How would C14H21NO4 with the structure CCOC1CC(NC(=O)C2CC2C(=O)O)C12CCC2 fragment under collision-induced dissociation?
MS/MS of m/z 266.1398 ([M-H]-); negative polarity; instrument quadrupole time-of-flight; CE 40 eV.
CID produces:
strong (>30%): 80.0511 [C5H6N-] 94.0305 [C5H4NO-] 148.0769 [C9H10NO-] 176.1068
medium (5-30%): 106.0652 [C7H8N-] 107.0489 [C7H7O-] 110.0622 [C6H8NO-] 174.0919 [C11H12NO-]
CCS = 168.6
